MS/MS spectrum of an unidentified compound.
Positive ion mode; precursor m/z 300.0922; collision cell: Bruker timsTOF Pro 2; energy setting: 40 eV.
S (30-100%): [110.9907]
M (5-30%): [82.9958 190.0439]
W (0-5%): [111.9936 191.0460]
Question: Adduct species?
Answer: [M+H]+
Question: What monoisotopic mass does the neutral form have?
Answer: 299.0841
Question: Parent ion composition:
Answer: C14H14N5OS+
Question: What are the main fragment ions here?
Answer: 190.0439 C9H8N3S+; 110.9907 C5H3OS+; 82.9958 C4H3S+
Question: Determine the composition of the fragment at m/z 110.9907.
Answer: C5H3OS+
Question: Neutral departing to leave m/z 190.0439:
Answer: C5H6N2O
Question: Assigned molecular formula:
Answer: C14H13N5OS
Question: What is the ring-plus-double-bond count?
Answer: 11
Question: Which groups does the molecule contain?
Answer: amide, thiophene, pyrazole
Question: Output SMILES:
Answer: Cc1ccc(-n2nc(C)cc2NC(=O)c2ccsc2)nn1
